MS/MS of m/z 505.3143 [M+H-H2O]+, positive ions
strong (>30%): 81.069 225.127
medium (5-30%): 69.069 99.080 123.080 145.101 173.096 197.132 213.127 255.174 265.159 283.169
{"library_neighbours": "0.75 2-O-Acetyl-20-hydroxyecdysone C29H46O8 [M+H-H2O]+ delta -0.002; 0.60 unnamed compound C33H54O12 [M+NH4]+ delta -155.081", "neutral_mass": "522.3193", "formula": "C29H46O8", "fragments": "283.169 C19H23O2+, 225.127 C16H17O+, 197.132 C15H17+, 145.101 C11H13+, 123.080 C8H11O+, 99.080 C6H11O+, 81.069 C6H9+, 69.069 C5H9+", "diagnostic_ions": "69.069 = prenyl cation", "name": "3-O-Acetyl-20-hydroxyecdysone", "smiles": "CC(=O)OC1CC2C(=O)C=C3C(CCC4(C)C(C(C)(O)C(O)CCC(C)(C)O)CCC34O)C2(C)CC1O", "main_family": "Asteraceae", "instrument": "Orbitrap ID-X", "collision_energy": "NCE 60"}
